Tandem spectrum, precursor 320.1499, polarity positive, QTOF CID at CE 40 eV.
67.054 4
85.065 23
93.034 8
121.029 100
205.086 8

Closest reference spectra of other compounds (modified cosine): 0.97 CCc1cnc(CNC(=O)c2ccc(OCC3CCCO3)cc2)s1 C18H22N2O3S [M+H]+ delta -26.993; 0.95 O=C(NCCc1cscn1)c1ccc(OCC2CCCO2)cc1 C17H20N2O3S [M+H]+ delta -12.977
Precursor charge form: [M+H]+
Calc. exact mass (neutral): 319.1420
Formula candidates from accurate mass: C10H21N7O3S (-0.1 ppm), C17H21NO5 (+2.0 ppm), C9H24Cl2FN7 (-8.8 ppm); 34 CHNOPSFCl formulas within 10 ppm
From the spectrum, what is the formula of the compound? C17H21NO5
Key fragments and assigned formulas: 205.086 C12H13O3+, 121.029 C7H5O2+, 93.034 C6H5O+, 85.065 C5H9O+, 67.054 C5H7+
Proposed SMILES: O=C(O)C1CCCN1C(=O)c1ccc(OCC2CCCO2)cc1
